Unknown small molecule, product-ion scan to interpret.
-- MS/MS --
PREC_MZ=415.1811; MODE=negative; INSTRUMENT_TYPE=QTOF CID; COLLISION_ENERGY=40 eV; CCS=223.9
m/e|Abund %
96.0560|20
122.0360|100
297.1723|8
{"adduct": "[M-H]-", "formula": "C21H28N4O3S", "smiles": "Cc1cc(C)cc(C2CCN(C(=O)Nc3cc(C)nn3C3CCS(=O)(=O)C3)C2)c1"}
